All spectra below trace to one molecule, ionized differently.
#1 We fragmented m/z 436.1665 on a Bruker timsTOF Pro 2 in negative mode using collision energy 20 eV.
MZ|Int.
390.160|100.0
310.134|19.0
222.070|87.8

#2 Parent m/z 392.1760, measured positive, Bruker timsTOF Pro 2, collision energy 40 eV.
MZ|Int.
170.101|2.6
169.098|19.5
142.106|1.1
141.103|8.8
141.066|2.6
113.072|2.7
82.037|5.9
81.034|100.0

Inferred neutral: 391.1683 from 436.1665 as [M+HCOO]-; 391.1687 from 392.1760 as [M+H]+
1. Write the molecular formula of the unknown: C18H25N5O3S
2. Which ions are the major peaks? from the [M+H]+ precursor, 169.098 C8H13N2O2+, 141.103 C7H13N2O+, 81.034 C5H5O+
3. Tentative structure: CC(C)c1nnc(SCCCN2C(=O)NC(C)(C)C2=O)n1Cc1ccco1
